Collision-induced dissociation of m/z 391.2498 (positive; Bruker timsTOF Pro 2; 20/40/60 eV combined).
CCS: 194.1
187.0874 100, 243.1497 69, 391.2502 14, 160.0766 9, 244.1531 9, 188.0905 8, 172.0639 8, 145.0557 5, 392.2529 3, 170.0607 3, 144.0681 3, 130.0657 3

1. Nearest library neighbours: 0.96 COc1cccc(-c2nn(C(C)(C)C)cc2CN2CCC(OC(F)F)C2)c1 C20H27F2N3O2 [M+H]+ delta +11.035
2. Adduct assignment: [M+H]+
3. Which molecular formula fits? C24H30N4O
4. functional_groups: methoxy; tertiary amine; benzene ring; pyridine; pyrrolidine; pyrazole
5. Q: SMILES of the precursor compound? COc1cccc(-c2nn(C(C)(C)C)cc2CN2CCCC2c2ccncc2)c1
6. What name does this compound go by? 4-(1-{[1-tert-butyl-3-(3-methoxyphenyl)-1H-pyrazol-4-yl]methyl}pyrrolidin-2-yl)pyridine
